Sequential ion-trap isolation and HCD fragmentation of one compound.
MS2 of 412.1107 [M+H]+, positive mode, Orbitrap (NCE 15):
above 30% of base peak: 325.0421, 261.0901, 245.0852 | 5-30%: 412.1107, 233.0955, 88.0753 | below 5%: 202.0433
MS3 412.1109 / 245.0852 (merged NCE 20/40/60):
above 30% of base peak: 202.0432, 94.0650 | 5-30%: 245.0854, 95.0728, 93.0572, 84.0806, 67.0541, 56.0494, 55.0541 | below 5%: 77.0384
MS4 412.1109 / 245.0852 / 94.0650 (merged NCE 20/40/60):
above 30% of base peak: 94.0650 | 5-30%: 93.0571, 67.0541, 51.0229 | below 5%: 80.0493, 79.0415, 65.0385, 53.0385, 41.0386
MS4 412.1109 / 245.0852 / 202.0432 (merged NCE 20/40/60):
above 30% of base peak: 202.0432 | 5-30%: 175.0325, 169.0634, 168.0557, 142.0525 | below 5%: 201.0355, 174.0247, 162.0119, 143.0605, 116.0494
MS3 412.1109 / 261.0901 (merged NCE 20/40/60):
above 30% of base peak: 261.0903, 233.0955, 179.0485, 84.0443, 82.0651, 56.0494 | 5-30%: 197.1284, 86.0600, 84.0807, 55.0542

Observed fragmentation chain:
C16H22N5O4S2+, minus C4H9NO4S gives C12H13N4S+, minus C6H5N3S gives C6H8N+
C16H22N5O4S2+, minus C4H9NO4S gives C12H13N4S+, minus C2H5N gives C10H8N3S+
C16H22N5O4S2+, minus C6H5N3S gives C10H17N2O4S+
What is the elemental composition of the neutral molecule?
C16H21N5O4S2
What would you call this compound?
N-(2,1,3-BENZOTHIADIAZOL-4-YL)-1-(MORPHOLINE-4-SULFONYL)PIPERIDINE-4-CARBOXAMIDE
Structure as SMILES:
O=C(Nc1cccc2nsnc12)C1CCN(S(=O)(=O)N2CCOCC2)CC1
